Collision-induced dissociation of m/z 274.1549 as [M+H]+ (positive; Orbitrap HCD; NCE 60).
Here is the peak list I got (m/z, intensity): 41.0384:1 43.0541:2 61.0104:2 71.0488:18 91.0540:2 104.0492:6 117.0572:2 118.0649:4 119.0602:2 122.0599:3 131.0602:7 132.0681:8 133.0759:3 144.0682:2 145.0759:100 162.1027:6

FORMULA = C15H19N3O2
SMILES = O=C(CC1CCCO1)NCCc1c[nH]c2ncccc12
